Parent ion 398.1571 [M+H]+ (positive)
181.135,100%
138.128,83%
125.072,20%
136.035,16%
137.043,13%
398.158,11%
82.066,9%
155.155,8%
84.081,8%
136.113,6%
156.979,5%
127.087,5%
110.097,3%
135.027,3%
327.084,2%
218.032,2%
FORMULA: C18H27N3O3S2
PRECURSOR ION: C18H28N3O3S2+
RDBE: 7
SMILES: C=C(C)CN1CCC(NC(=O)NC2CC(C)S(=O)(=O)c3sccc32)CC1
INSTRUMENT: Bruker timsTOF Pro 2
COLLISION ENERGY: 40 eV
CCS: 189.2
